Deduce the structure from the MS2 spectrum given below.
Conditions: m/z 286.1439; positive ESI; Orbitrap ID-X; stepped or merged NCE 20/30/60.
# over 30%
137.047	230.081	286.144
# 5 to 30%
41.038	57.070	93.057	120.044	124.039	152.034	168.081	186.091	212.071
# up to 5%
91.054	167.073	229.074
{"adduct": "[M+H]+", "formula": "C17H19NO3", "smiles": "CCCCNc1cc(C(=O)O)ccc1Oc1ccccc1"}
